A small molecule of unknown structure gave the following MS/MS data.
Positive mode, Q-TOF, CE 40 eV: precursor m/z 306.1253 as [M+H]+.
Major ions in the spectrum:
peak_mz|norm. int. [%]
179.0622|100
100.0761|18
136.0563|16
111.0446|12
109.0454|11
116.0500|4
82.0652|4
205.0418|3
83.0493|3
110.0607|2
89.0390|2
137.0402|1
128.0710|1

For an [M+H]+ ion, the uncharged species has mass 306.1253 - 1.0073 = 305.1180 Da.
Taking C15H16FN3O3 from the 41 candidates at 10 ppm (+1.5 ppm error, RDBE 9).
The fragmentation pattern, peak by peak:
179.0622 C9H8FN2O+, loss of C6H9NO2
136.0563 C8H7FN+, loss of C7H10N2O3
116.0500 C8H6N+, loss of C7H11FN2O3
111.0446 C6H7O2+, loss of C9H10FN3O
109.0454 C7H6F+, loss of C8H11N3O3; fluorobenzyl
100.0761 C5H10NO+, loss of C10H7FN2O2
82.0652 C5H8N+, loss of C10H9FN2O3
Annotation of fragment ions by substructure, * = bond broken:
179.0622 *Nc1nc(-c2ccccc2F)co1
111.0446 *C(=O)CCCCC(*)=O
100.0761 *CCCCC(N)=O
Correct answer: C(CCCC(=O)Nc1nc(-c2ccccc2F)co1)C(N)=O with formula C15H16FN3O3
